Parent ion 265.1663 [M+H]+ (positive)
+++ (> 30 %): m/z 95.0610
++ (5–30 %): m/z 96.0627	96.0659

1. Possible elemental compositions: C13H20N4O2 (+1.5 ppm), C8H21ClN8 (+4.7 ppm), C12H25ClN2O2 (-5.4 ppm), C12H24O6 (+6.6 ppm); 7 CHNOPSFCl formulas within 10 ppm
2. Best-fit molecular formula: C13H20N4O2
3. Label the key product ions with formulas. 95.0610 C5H7N2+
4. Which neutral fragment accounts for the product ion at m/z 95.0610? C8H14N2O2
5. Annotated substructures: amide; primary amine; pyrrolidine; imidazole
6. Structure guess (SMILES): Cn1ccnc1COCC(=O)N1CC2CCC2(N)C1
7. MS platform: Bruker timsTOF Pro 2
8. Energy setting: 60 eV
9. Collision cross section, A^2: 163.1
